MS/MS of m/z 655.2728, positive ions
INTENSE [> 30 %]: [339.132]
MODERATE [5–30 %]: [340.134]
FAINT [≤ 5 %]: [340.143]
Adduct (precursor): [2M+Na]+
Formula: C17H20N2O4
MS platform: Bruker timsTOF Pro 2
Collision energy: 20 eV
CCS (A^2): 228.3
